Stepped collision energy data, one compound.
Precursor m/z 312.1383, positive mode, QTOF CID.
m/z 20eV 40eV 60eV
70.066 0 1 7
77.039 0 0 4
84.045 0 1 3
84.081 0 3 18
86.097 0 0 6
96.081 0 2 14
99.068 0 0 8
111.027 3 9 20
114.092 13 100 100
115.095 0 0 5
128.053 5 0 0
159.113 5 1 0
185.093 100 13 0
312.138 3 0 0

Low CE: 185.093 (C8H13N2O3+) most intense. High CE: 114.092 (C6H12NO+) most intense.
PRECURSOR_TYPE:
[M+H]+
Assign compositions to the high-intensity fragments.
185.093 C8H13N2O3+, 114.092 C6H12NO+, 111.027 C6H7S+, 96.081 C6H10N+, 84.081 C5H10N+
Molecular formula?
C14H21N3O3S
Proposed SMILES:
CC1CN(CC(=O)NC(=O)NCCc2cccs2)CCO1
Name:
1-[2-(2-methylmorpholin-4-yl)acetyl]-3-[2-(thiophen-2-yl)ethyl]urea
